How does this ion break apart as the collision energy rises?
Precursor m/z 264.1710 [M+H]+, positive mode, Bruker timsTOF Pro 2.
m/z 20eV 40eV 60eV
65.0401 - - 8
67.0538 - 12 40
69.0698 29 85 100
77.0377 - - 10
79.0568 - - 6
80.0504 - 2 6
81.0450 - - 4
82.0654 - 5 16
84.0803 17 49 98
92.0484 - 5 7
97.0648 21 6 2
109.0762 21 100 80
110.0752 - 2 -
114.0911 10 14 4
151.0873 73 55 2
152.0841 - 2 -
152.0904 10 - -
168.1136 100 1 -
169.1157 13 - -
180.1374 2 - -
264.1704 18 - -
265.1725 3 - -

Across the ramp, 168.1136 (C8H14N3O+) is the base peak at the low end and 69.0698 (C5H9+) at the high end.
{"fragments": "168.1136 C8H14N3O+, 151.0873 C8H11N2O+, 114.0911 C6H12NO+, 109.0762 C6H9N2+, 97.0648 C6H9O+, 84.0803 C5H10N+, 82.0654 C5H8N+, 69.0698 C5H9+", "formula": "C14H21N3O2", "smiles": "Cc1nc(C2(NC(=O)C3CCCC3)CCCC2)no1"}
